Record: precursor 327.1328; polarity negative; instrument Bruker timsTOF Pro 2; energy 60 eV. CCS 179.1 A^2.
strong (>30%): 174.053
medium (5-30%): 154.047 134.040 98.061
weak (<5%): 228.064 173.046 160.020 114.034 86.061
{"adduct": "[M-H]-", "candidate_formulas": "C16H19F3N2O2 (+0.7 ppm), C10H24N4O6S (-4.8 ppm), C18H26ClFS (-8.2 ppm); 50 CHNOPSFCl formulas within 10 ppm", "formula": "C16H19F3N2O2", "fragments": "228.064 C11H9F3NO-, 174.053 C8H7F3N-, 154.047 C8H6F2N-, 134.040 C8H5FN-, 98.061 C5H8NO-", "groups": "amide; lactam; benzene ring; trifluoromethyl", "smiles": "CCN1CC(C(=O)Nc2ccc(C)c(C(F)(F)F)c2)CCC1=O", "name": "1-ethyl-N-[4-methyl-3-(trifluoromethyl)phenyl]-6-oxopiperidine-3-carboxamide"}
